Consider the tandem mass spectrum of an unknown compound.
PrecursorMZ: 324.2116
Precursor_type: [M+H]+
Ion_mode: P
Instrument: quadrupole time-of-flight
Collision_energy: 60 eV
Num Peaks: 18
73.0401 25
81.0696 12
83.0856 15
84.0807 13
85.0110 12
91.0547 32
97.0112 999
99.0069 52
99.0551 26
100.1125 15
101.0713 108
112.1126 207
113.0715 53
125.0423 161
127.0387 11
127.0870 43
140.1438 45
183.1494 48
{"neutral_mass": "323.2031", "precursor_ion": "C17H30N3OS+", "formula": "C17H29N3OS", "groups": "tertiary amine; urea; piperidine; thiophene", "smiles": "CC(Cc1ccsc1)NC(=O)NCCCN1CCCCC1C"}
